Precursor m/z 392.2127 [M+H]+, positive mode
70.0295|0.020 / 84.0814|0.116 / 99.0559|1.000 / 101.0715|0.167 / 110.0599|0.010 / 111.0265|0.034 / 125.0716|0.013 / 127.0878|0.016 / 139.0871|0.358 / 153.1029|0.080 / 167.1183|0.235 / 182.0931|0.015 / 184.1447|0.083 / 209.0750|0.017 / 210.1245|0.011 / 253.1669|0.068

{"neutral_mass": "391.2042", "formula": "C19H29N5O2S", "precursor_ion": "C19H30N5O2S+", "groups": "tertiary amine; urea; piperidine; thiophene", "smiles": "O=C(NCCN1CCc2sccc2C1)N1CCC(N2CCCNC2=O)CC1", "instrument": "Bruker timsTOF Pro 2", "collision_energy": "60 eV", "ccs": "185.3"}
